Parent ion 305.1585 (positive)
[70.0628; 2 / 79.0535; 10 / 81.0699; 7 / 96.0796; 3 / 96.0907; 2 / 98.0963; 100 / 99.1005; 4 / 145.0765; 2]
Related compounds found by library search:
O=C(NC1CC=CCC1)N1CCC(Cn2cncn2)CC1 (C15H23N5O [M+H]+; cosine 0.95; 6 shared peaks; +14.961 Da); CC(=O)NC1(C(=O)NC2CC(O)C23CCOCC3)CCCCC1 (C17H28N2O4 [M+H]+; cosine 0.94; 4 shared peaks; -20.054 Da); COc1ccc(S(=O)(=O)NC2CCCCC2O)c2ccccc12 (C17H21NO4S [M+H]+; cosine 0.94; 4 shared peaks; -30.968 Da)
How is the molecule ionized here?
[M+Na]+
Deduce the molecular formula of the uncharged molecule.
C13H22N4O3
Can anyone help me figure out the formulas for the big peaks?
98.0963 C6H12N+, 81.0699 C6H9+, 79.0535 C6H7+
SMILES:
CCNC(=O)N1CCCCCC1c1noc(COC)n1
Which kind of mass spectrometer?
Bruker timsTOF Pro 2
Which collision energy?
60 eV
Collision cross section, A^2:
170.9
